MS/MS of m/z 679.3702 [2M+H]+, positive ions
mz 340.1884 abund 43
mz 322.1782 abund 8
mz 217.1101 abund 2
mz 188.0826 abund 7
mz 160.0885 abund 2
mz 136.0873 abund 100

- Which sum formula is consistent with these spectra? C17H21N7O
- What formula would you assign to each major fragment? 340.1884 C17H22N7O+, 322.1782 C17H20N7+, 136.0873 C7H10N3+
- Can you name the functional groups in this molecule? amide; pyridine; pyrazole
- Output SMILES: Cc1cc(C(=O)NCCc2nnc3n2CCC3)c2c(C)nn(C)c2n1
- Which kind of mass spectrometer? Bruker timsTOF Pro 2
- CE: 60 eV
- Collision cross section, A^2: 243.4
